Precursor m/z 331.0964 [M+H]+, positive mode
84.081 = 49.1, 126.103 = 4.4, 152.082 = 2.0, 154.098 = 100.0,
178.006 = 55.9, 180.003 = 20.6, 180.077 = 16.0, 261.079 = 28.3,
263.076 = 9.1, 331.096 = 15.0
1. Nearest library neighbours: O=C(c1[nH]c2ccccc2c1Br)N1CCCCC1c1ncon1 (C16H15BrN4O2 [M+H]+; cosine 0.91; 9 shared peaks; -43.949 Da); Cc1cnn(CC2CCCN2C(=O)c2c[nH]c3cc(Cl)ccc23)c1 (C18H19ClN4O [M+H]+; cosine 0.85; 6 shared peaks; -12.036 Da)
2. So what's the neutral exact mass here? 330.0884
3. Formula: C16H15ClN4O2
4. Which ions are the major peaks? 261.079 C14H14ClN2O+; 180.077 C8H10N3O2+; 178.006 C9H5ClNO+; 154.098 C7H12N3O+; 84.081 C5H10N+
5. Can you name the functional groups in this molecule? amide, benzene ring, indole, piperidine, aryl chloride
6. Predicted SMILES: O=C(c1cc2cc(Cl)ccc2[nH]1)N1CCCCC1c1ncon1
7. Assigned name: 5-chloro-2-[2-(1,2,4-oxadiazol-3-yl)piperidine-1-carbonyl]-1H-indole
8. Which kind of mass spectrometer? Bruker timsTOF Pro 2
9. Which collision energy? 20 eV
10. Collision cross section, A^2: 175.0
